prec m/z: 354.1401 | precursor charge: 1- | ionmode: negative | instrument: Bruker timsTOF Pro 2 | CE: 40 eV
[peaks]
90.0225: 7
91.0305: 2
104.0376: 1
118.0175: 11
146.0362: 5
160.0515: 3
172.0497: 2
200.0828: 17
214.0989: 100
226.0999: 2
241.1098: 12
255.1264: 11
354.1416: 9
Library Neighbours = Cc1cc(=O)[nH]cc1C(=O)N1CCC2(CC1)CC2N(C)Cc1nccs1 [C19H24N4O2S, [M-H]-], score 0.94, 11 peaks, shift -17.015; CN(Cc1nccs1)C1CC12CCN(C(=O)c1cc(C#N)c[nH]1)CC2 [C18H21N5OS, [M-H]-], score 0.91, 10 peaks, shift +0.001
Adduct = [M-H]-
Formula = C18H21N5OS
Precursor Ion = C18H20N5OS-
Groups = amide; tertiary amine; nitrile; piperidine; thiazole
Smiles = CN(Cc1nccs1)C1CC12CCN(C(=O)c1c[nH]c(C#N)c1)CC2
